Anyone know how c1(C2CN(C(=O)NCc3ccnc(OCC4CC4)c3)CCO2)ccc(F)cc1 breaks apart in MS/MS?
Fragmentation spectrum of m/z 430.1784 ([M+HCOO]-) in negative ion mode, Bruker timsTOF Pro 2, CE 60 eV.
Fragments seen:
150.0727 999
137.0403 261
148.0566 215
119.0495 210
105.0342 205
95.0300 182
144.0453 100
93.0209 49
Ion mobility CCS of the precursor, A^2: 207.1
